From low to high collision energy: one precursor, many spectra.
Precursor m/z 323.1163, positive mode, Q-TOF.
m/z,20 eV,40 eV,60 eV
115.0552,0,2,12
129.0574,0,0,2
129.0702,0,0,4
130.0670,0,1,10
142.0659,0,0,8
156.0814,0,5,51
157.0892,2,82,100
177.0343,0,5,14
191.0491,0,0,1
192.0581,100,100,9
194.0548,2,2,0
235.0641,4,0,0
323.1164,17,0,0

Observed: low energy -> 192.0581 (C11H11ClN+) base peak; high energy -> 157.0892 (C11H11N+) base peak.
Question: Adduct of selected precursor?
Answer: [M+H]+
Question: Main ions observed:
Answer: 192.0581 C11H11ClN+; 157.0892 C11H11N+; 156.0814 C11H10N+; 115.0552 C9H7+
Question: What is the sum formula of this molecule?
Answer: C16H19ClN2O3
Question: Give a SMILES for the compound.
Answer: Cn1cc(CCNC(=O)C2(O)CCOC2)c2ccc(Cl)cc21
